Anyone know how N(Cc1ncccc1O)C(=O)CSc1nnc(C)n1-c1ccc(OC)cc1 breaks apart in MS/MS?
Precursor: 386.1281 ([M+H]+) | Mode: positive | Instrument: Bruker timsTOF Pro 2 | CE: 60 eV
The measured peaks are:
strong (>30%): 96.0448 [C5H6NO+] 108.0455 [C6H6NO+] 123.0559 [C6H7N2O+] 150.0009 165.0249 [C6H5N4S+] 165.0664 [C8H9N2O2+]
medium (5-30%): 69.0453 147.0558 [C8H7N2O+]
